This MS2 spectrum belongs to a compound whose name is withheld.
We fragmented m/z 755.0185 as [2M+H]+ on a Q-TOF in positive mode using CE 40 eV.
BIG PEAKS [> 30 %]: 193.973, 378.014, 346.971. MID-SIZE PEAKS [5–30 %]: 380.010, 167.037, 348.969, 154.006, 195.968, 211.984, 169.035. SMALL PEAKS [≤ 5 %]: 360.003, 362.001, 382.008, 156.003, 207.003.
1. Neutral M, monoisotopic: 377.0059
2. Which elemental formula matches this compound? C16H12ClN3O2S2
3. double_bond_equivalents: 12
4. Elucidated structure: CNC(=O)c1ccc(Cl)c(NC(=O)c2csc(-c3cccs3)n2)c1
